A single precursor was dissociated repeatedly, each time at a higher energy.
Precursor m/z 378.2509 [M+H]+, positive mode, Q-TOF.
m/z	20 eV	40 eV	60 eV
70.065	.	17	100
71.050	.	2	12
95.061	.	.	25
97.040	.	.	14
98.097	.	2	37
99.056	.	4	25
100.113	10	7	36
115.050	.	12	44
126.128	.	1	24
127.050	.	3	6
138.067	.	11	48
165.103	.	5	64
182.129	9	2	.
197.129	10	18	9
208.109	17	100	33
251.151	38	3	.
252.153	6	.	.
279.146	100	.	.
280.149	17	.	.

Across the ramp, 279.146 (C13H19N4O3+) is the base peak at the low end and 70.065 (C4H8N+) at the high end.
Question: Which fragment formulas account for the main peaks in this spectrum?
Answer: 279.146 C13H19N4O3+; 251.151 C12H19N4O2+; 208.109 C10H14N3O2+; 197.129 C10H17N2O2+; 165.103 C9H13N2O+; 138.067 C6H8N3O+; 126.128 C8H16N+; 115.050 C4H7N2O2+
Question: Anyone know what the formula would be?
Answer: C19H31N5O3
Question: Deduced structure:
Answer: CC(NC(=O)N1CCCC1c1noc(C(C)C)n1)C(=O)N1CCCCC1C
